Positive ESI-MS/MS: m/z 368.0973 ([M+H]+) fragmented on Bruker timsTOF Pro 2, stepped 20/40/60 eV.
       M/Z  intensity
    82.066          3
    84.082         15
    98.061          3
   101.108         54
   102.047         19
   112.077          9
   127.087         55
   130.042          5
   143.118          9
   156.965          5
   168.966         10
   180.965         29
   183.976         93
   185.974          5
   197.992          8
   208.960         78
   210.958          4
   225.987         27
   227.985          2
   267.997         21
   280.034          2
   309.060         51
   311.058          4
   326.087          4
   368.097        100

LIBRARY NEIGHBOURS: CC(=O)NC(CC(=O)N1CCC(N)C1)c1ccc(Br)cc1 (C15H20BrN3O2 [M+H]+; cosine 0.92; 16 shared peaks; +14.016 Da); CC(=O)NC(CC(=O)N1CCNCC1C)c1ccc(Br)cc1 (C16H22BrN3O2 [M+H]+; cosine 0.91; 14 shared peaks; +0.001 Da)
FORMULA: C16H22BrN3O2
PRECURSOR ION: C16H23BrN3O2+
FRAGMENTS: 309.060 C14H18BrN2O+; 267.997 C11H11BrNO2+; 225.987 C9H9BrNO+; 208.960 C9H6BrO+; 183.976 C7H7BrN+; 180.965 C8H6Br+; 127.087 C6H11N2O+; 101.108 C5H13N2+
SMILES: CC(=O)NC(CC(=O)N1CCC(CN)C1)c1ccc(Br)cc1
